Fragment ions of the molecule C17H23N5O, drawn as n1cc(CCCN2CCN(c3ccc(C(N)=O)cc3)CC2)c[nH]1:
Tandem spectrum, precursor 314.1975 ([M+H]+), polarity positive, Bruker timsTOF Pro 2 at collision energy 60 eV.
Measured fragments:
strong (>30%): 77.0382 [C6H5+] 81.0446 [C4H5N2+] 91.0541 118.0653 [C8H8N+] 120.0809 [C8H10N+] 163.0872 [C9H11N2O+]
medium (5-30%): 70.0650 [C4H8N+] 90.0467 [C7H6+] 103.0546 [C8H7+] 105.0334 [C7H5O+] 117.0574 [C8H7N+] 118.0412 131.0729 [C9H9N+] 132.0805 [C9H10N+] 146.0604 [C9H8NO+] 159.0919 [C10H11N2+] 160.0994 [C10H12N2+] 164.0703 173.1077 [C11H13N2+] 174.1154 [C11H14N2+]
